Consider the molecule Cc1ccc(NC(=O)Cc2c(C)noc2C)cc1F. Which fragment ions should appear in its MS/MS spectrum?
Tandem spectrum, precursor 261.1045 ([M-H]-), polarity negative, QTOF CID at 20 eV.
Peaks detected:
69.035 [0.068]; 92.052 [0.072];
108.046 [0.024]; 110.062 [0.792];
124.057 [0.120]; 136.040 [0.052];
220.077 [0.073]; 261.105 [1.000]
CCS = 162.6
